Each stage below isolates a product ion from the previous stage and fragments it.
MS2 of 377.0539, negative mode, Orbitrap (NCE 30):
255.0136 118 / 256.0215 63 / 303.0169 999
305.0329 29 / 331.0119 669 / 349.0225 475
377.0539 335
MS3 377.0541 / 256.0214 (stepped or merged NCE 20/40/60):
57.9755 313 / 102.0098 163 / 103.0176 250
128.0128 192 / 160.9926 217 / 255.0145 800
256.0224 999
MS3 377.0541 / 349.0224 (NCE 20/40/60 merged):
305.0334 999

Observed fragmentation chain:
C16H14FN4O2S2-, minus C7H4FN gives C9H10N3O2S2-
C16H14FN4O2S2-, minus C2H4 gives C14H10FN4O2S2-
{"adduct": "[M-H]-", "formula": "C16H15FN4O2S2", "smiles": "s1c(C(=O)OCC)c(N)c2c(Nc3ccc(F)cc3)nc(SC)nc12"}
